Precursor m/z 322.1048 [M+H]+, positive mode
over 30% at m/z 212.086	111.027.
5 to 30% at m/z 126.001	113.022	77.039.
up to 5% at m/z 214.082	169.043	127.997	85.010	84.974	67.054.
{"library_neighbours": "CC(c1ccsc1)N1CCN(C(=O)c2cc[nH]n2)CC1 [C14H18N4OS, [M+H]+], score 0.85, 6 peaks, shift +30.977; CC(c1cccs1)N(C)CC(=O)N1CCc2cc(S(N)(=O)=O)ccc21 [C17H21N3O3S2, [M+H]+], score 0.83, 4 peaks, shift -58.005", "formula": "C15H19N3OS2", "smiles": "Cc1nscc1C(=O)N1CCN(C(C)c2ccsc2)CC1", "instrument": "Bruker timsTOF Pro 2", "collision_energy": "20/40/60 eV combined", "ccs": "177.6"}
